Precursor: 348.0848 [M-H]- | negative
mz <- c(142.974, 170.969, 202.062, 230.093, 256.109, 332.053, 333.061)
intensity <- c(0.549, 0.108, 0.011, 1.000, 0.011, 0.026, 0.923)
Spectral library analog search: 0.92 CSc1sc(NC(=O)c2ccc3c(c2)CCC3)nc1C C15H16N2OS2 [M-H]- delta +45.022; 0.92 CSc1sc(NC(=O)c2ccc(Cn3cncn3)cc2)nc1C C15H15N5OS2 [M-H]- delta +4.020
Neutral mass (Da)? 349.0919
Formula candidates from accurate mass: C16H19N3O2S2 (+0.6 ppm), C11H20ClF3N3O2P (-3.7 ppm), C20H15NO5 (-8.4 ppm); 96 CHNOPSFCl formulas within 10 ppm
Molecular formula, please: C16H19N3O2S2
Q: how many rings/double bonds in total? 9
Candidate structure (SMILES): CCN(C)C(=O)c1cccc(C(=O)Nc2nc(C)c(SC)s2)c1
Known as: N1-ethyl-N1-methyl-N3-[4-methyl-5-(methylsulfanyl)-1,3-thiazol-2-yl]benzene-1,3-dicarboxamide
Instrument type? Bruker timsTOF Pro 2
Energy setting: 40 eV
Collision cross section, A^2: 190.6
